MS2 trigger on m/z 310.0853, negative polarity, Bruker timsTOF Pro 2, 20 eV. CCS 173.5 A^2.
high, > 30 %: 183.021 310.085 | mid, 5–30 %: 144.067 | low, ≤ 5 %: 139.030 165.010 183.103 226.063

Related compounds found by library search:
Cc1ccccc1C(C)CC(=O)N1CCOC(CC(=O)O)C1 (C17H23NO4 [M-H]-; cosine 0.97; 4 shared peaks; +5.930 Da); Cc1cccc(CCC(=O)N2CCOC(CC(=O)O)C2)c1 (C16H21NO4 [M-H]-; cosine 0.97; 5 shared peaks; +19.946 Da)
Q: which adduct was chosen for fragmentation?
[M-H]-
Uncharged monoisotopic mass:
311.0924
Determine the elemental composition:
C15H18ClNO4
Parent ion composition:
C15H17ClNO4-
Determine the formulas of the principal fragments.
226.063 C11H13ClNO2-, 144.067 C6H10NO3-
Which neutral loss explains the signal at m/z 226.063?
C4H4O2
Write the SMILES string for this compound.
O=C(O)CC1CN(C(=O)CCc2ccc(Cl)cc2)CCO1
